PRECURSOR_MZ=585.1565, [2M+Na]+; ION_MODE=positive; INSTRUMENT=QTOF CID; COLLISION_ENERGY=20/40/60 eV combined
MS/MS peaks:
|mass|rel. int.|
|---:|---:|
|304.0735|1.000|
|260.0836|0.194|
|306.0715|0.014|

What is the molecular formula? C12H15N3O3S. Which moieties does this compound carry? amide; thiophene. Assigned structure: CCN(CC)C(=O)Cn1nc(-c2cccs2)oc1=O.
